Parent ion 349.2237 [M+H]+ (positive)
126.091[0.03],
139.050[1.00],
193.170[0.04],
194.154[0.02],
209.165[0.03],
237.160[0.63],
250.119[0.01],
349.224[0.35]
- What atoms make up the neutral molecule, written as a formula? C18H28N4O3
- Formula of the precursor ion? C18H29N4O3+
- Formula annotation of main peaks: 237.160 C13H21N2O2+; 193.170 C12H21N2+; 139.050 C6H7N2O2+
- Determine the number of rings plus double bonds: 7
- SMILES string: COc1nn(C)cc1C(=O)N1CCC(C(=O)N2CCCC(C)C2)CC1
- Instrument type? Orbitrap ID-X
- Energy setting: 20% (normalized)
